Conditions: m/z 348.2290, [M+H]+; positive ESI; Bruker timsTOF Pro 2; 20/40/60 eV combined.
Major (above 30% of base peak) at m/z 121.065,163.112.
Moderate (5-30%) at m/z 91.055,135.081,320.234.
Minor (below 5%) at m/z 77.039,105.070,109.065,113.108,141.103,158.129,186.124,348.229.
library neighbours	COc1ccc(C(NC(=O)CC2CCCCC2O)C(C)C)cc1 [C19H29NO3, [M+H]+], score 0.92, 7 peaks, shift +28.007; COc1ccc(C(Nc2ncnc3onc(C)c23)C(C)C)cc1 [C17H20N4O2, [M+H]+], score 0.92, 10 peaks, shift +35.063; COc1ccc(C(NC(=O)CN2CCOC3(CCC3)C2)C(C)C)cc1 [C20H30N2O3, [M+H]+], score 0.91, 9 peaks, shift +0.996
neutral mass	347.2209
formula	C19H29N3O3
precursor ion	C19H30N3O3+
fragments	320.234 C18H30N3O2+, 163.112 C11H15O+, 121.065 C8H9O+
neutral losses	CO (carbon monoxide) to 320.234
diagnostic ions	91.055 = benzyl/tropylium, 77.039 = phenyl
smiles	C(C)(C)C(NC(=O)CN1CCNC(=O)C1CC)c1ccc(OC)cc1
